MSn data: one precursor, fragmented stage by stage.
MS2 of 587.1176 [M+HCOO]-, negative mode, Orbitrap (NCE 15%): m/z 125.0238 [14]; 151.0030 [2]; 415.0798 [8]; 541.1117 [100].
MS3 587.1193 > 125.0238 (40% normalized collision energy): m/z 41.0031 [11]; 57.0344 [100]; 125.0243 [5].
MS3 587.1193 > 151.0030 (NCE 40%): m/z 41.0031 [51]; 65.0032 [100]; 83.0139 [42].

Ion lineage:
C31H23O12- -(C25H18O9)-> C6H5O3-
C31H23O12- -(C24H20O8)-> C7H3O4-
{"formula": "C30H22O10", "np_class": "Shikimates and Phenylpropanoids > Flavonoids > Flavanones", "name": "Chamaejasmine", "smiles": "c1c(O)cc(O)c2c1OC(c1ccc(O)cc1)C(C1C(=O)c3c(O)cc(O)cc3OC1c1ccc(O)cc1)C2=O", "main_family": "Thymelaeaceae"}
